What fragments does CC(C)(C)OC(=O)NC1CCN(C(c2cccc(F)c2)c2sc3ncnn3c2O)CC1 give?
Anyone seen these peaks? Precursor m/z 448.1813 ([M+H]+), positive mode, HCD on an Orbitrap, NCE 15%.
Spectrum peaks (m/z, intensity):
large [> 30 %]: m/z 101.1070 [C5H13N2+] 145.0969 [C6H13N2O2+] 348.1283 392.1180
medium [5–30 %]: m/z 248.0288 [C11H7FN3OS+]
small [≤ 5 %]: m/z 84.0805 [C5H10N+] 304.0913 [C15H15FN3OS+] 448.1803 [C21H27FN5O3S+]
